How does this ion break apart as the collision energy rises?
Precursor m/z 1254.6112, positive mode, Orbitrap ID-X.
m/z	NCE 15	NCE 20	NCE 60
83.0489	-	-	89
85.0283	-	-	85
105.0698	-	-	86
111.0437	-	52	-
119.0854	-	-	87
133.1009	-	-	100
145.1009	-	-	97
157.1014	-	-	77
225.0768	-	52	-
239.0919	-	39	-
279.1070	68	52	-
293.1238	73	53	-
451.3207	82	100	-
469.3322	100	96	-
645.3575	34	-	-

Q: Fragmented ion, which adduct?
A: [M+NH4]+
Q: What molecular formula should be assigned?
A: C58H92O28
Q: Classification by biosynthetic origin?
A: Terpenoids > Triterpenoids
Q: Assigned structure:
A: CC1OC(OC2C(O)COC(OC3C(C)OC(OC4C(OC(=O)C56CCC(C)(C)CC5C5=CCC7C8(C)CC(O)C(OC9OC(C(=O)O)C(O)C(O)C9O)C(C)(CO)C8C(O)CC7(C)C5(C)CC6)OCC(O)C4O)C(O)C3O)C2O)C(O)C(O)C1O
Q: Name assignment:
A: Butyroside C
Q: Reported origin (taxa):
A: Mimusops laurifolia, Mimusops elengi
